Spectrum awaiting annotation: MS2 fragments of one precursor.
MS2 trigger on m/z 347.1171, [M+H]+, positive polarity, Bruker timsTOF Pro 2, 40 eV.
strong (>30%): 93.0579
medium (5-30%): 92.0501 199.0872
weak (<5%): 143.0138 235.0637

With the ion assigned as [M+H]+, the free molecule has mass 347.1171 - 1.0073 = 346.1098.
Taking C18H19ClN2O3 from the 89 candidates at 10 ppm (+4.1 ppm error, RDBE 10).
Fragment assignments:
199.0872 C12H11N2O+, loss of C6H9ClO2
93.0579 C6H7N+, loss of C12H13ClNO3
92.0501 C6H6N+, loss of C12H14ClNO3
Identity: N-{3-chloro-4-[(pyridin-3-yl)methoxy]phenyl}oxane-3-carboxamide, C18H19ClN2O3, structure O=C(Nc1ccc(OCc2cccnc2)c(Cl)c1)C1CCCOC1.
